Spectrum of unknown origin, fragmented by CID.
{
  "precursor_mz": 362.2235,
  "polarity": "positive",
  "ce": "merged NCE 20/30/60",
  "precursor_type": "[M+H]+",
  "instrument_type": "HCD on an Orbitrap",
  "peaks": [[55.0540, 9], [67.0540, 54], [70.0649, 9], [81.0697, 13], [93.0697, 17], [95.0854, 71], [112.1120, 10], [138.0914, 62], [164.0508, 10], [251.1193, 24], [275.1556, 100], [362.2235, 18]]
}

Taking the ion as [M+H]+, the neutral mass is 362.2235 - 1.0073 = 361.2162 Da.
Candidates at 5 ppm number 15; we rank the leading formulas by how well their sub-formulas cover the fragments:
C20H28FN3O2 -0.9 ppm, 100%
C21H32NO2P -2.3 ppm, 97%
C22H32ClNO -2.8 ppm, 97%
Flag: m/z 164.0508 has no C21H32NO2P-derived formula; C20H28FN3O2 gives C9H7FNO+.
Most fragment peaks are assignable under C20H28FN3O2, so it is kept (-0.9 ppm, RDBE 8).
How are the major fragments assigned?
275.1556 C16H20FN2O+, loss of morpholine (C4H9NO)
251.1193 C13H16FN2O2+, loss of C7H13N
138.0914 C8H12NO+, loss of C12H17FN2O
95.0854 C7H11+, loss of C13H18FN3O2
67.0540 C5H7+, loss of C15H22FN3O2
Rough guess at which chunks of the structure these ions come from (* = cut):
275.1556 *C(CNC(=O)N1CCC(C2CC2)C1)c1ccccc1F
251.1193 *C(=O)NCC(c1ccccc1F)N1CCOCC1
138.0914 *C(=O)N1CCC(C2CC2)C1
95.0854 *CCC(C*)C1CC1
Matched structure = 3-cyclopropyl-N-[2-(2-fluorophenyl)-2-(morpholin-4-yl)ethyl]pyrrolidine-1-carboxamide, C20H28FN3O2, O=C(NCC(c1ccccc1F)N1CCOCC1)N1CCC(C2CC2)C1
